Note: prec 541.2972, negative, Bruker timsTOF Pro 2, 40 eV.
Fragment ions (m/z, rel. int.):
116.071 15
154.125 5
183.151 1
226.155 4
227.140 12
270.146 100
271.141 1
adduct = [2M-H]-
formula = C12H21N3O4
fragments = 270.146 C12H20N3O4-; 227.140 C11H19N2O3-; 116.071 C5H10NO2-
rdbe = 4
groups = carboxylic acid; amide; urea; piperidine
smiles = CC(C)N(CC(=O)O)C(=O)C1CCCN(C(N)=O)C1
name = 2-[1-(1-carbamoylpiperidin-3-yl)-N-(propan-2-yl)formamido]acetic acid
